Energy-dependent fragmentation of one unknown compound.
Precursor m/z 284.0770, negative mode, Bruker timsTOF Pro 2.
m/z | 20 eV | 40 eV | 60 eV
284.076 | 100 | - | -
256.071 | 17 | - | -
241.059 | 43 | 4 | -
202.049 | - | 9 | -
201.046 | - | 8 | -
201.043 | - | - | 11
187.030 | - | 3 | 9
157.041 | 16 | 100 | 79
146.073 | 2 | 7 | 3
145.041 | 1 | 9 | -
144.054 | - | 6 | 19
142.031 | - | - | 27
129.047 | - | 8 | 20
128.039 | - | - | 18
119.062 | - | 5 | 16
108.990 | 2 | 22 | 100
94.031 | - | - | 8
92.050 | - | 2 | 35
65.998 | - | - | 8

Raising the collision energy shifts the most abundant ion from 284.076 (C11H9F3N5O-) to 108.990 (C3F3O-).
Question: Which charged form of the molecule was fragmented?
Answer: [M-H]-
Question: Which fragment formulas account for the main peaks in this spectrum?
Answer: 108.990 C3F3O-, 92.050 C6H6N-
Question: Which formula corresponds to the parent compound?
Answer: C11H10F3N5O
Question: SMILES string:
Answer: O=C(CC(F)(F)F)Nc1ccc(Cc2nnn[nH]2)cc1
